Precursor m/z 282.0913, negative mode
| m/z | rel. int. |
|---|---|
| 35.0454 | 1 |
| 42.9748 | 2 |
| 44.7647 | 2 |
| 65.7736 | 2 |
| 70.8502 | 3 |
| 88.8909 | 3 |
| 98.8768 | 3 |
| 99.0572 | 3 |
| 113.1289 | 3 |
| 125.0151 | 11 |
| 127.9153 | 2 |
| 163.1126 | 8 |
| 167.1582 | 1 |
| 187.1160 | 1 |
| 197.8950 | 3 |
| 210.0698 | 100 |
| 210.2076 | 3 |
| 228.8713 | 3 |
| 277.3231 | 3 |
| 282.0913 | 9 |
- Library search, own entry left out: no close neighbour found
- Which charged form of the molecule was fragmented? [M-H]-
- Give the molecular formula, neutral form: C14H18ClNO3
- Give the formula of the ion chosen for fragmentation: C14H17ClNO3-
- Structure, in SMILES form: Cc1cccc(C(=O)N(CCC(=O)O)C(C)C)c1Cl
- Instrument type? Bruker timsTOF Pro 2
- Which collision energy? 20/40/60 eV combined
- Collision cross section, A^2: 176.4
